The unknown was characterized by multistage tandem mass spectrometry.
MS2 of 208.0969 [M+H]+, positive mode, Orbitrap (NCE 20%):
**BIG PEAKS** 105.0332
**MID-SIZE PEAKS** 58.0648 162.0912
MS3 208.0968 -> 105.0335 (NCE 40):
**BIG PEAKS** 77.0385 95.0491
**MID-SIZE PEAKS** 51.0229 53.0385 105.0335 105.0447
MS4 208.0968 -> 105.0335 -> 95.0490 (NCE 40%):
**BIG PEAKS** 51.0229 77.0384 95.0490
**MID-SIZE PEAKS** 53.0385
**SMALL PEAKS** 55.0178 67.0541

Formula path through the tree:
C11H14NO3+ -(C4H9NO2)-> C7H5O+
{"formula": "C11H13NO3", "name": "N-benzoyl-2-methylalanine", "smiles": "CC(C)(NC(=O)c1ccccc1)C(=O)O"}
